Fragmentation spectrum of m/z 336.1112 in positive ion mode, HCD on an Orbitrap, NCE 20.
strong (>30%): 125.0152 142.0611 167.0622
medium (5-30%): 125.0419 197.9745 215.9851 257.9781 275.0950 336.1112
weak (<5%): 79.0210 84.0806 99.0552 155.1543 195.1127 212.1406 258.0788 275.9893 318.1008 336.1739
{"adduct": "[M+H]+", "neutral_losses": "H2O (water) to 318.1008", "formula": "C16H18ClN3O3", "smiles": "CCCC(C(=O)NCc1cc(=O)[nH]c(=O)[nH]1)c1ccc(Cl)cc1"}
